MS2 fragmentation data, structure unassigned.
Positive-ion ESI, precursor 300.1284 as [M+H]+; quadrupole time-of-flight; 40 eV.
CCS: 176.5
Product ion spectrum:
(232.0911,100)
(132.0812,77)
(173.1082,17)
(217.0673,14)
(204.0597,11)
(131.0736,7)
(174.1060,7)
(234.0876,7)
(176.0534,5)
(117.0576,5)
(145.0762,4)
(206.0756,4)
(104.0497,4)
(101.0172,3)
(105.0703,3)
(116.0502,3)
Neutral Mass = 299.1205
Precursor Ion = C15H18N5S+
Fragments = 232.0911 C12H14N3S+, 217.0673 C11H11N3S+, 206.0756 C10H12N3S+, 204.0597 C10H10N3S+
Formula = C15H17N5S
Rdbe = 10
Groups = thioether; benzene ring; imidazole
Smiles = CCc1ccc(-c2nnc(SCCn3ccnc3)[nH]2)cc1
